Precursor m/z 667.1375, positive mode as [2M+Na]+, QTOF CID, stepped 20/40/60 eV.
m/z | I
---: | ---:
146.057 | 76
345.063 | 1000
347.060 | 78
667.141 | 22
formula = C13H14N4O4S
smiles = COC(=O)c1cccc(S(=O)(=O)N2CCCn3ncnc32)c1
